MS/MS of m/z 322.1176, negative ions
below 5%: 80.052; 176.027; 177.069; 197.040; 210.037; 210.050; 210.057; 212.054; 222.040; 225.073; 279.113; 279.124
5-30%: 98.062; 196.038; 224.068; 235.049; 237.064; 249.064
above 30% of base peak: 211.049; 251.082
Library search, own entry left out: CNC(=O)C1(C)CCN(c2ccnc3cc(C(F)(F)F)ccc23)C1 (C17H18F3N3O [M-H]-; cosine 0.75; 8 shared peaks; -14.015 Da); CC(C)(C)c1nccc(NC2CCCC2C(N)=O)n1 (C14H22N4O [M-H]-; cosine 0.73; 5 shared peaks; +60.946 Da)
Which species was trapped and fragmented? [M-H]-
Possible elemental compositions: C16H16F3N3O (+1.0 ppm), C11H14FN9O2 (-1.8 ppm), C12H18N7O2P (-3.4 ppm); 43 CHNOPSFCl formulas within 10 ppm
Proposed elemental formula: C16H16F3N3O
Which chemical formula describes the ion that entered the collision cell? C16H15F3N3O-
Can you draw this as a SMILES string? CC1CN(c2ccnc3cc(C(F)(F)F)ccc23)CC1C(N)=O
Which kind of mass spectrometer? Bruker timsTOF Pro 2
Energy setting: 40 eV
Collision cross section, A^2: 175.1
